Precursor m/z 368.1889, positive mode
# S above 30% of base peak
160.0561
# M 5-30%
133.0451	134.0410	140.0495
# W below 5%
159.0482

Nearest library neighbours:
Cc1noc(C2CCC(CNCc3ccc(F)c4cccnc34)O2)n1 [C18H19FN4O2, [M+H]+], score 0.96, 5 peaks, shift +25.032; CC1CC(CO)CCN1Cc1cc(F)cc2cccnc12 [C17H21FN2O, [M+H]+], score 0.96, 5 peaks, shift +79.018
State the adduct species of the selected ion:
[M+H]+
Formulas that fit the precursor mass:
C20H22FN5O (+2.1 ppm), C16H27F2NO6 (+2.7 ppm), C20H30FNS2 (+3.4 ppm); 48 CHNOPSFCl formulas within 10 ppm
Determine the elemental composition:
C20H22FN5O
Fragmentation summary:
160.0561 C10H7FN+, 159.0482 C10H6FN+, 140.0495 C10H6N+
Please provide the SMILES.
CN1C(=O)CC(CNCc2ccc(F)c3cccnc23)C1c1cnn(C)c1
Name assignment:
(4S,5R)-4-({[(5-fluoroquinolin-8-yl)methyl]amino}methyl)-1-methyl-5-(1-methyl-1H-pyrazol-4-yl)pyrrolidin-2-one
MS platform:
Bruker timsTOF Pro 2
Collision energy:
60 eV
Collision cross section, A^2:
187.0
